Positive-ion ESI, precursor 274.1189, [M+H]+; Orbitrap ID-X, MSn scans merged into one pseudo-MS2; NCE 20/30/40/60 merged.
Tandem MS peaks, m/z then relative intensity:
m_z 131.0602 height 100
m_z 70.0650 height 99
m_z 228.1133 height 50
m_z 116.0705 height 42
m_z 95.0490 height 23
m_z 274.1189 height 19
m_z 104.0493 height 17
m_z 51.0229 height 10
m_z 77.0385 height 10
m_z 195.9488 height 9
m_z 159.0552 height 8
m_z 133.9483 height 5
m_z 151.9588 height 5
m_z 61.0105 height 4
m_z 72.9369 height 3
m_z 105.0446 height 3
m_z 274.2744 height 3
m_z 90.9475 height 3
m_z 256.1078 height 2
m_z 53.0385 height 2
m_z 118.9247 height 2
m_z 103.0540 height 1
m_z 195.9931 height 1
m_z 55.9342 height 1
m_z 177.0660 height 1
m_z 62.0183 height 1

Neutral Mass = 273.1113
Neutral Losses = CH2O2 (formic acid (or H2O + CO)) to 228.1133
Diagnostic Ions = 77.0385 = phenyl; 70.0650 = pyrrolinium (proline/pyrrolidine immonium)
Formula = C14H15N3O3
Groups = carboxylic acid, amide, benzene ring, pyrrolidine, pyrazole
Smiles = O=C(O)C1CCCN1C(=O)Cc1[nH]nc2ccccc12
